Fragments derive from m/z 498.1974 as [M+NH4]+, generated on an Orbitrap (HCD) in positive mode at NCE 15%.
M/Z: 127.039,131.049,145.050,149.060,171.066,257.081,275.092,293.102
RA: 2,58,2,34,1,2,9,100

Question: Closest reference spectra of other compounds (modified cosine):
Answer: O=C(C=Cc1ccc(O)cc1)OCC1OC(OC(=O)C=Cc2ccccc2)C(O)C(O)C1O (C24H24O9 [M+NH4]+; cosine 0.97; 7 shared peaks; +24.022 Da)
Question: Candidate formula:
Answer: C23H28O11
Question: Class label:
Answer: Fatty Acyls / Fatty acyl glycosides
Question: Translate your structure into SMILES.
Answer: COC(=O)C1=CC(O)C(O)C(OC2OC(COC(=O)C=Cc3ccccc3)C(O)C(O)C2O)C1
